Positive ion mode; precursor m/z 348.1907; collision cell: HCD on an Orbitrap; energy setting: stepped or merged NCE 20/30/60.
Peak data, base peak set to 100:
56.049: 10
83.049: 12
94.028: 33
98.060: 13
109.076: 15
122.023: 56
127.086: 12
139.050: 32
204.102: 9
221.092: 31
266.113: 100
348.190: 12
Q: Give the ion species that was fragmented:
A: [M+H]+
Q: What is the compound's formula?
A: C18H25N3O4
Q: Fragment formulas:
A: 266.113 C12H16N3O4+, 221.092 C11H13N2O3+, 139.050 C6H7N2O2+, 127.086 C6H11N2O+, 122.023 C6H4NO2+, 109.076 C6H9N2+, 98.060 C5H8NO+, 94.028 C5H4NO+
Q: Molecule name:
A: 1-[2-(cyclohexyloxy)pyridine-4-carbonyl]-4-hydroxypiperidine-4-carboxamide
Q: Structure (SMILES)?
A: NC(=O)C1(O)CCN(C(=O)c2ccnc(OC3CCCCC3)c2)CC1
